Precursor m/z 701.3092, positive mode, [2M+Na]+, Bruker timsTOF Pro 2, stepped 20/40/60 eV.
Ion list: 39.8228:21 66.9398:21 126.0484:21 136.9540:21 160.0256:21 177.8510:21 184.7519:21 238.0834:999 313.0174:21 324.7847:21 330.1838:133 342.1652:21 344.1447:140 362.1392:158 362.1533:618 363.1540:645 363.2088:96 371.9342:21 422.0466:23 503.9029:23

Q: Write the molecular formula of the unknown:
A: C19H21N3O3
Q: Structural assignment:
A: c1(OC)ccnc(NC(=O)C(c2ccccc2)N2CCCCC2=O)c1
Q: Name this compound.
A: N-(4-methoxypyridin-2-yl)-2-(2-oxopiperidin-1-yl)-2-phenylacetamide
